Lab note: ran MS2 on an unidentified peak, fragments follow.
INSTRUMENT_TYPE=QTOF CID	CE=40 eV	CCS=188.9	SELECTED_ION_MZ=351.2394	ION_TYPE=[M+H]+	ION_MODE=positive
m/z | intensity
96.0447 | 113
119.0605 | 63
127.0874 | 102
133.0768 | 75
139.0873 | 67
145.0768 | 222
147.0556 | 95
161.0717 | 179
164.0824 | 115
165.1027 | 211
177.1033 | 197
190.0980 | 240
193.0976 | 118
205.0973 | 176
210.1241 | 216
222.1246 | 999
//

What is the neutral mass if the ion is [M+H]+? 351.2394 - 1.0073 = 350.2321 Da.
Elemental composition C18H30N4O3 (+0.9 ppm, RDBE 6), picked from 20 formulas within 10 ppm.
Subformula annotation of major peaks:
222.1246 C11H16N3O2+, loss of C7H15NO
210.1241 C10H16N3O2+, loss of C8H15NO
205.0973 C11H13N2O2+, loss of C7H18N2O
193.0976 C10H13N2O2+, loss of C8H18N2O
190.0980 C10H12N3O+, loss of C8H19NO2
177.1033 C10H13N2O+, loss of C8H18N2O2
165.1027 C9H13N2O+, loss of C9H18N2O2
161.0717 C9H9N2O+, loss of C9H22N2O2
145.0768 C9H9N2+, loss of C9H22N2O3
Explained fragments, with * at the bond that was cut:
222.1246 *CC1CC(=O)N(*)C1c1cnn(CCOC)c1
210.1241 *C1CC(=O)N(*)C1c1cnn(CCOC)c1
The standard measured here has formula C18H30N4O3 and structure C(Cn1cc(C2C(CNC(=O)CC)CC(=O)N2C(C)(C)C)cn1)OC.
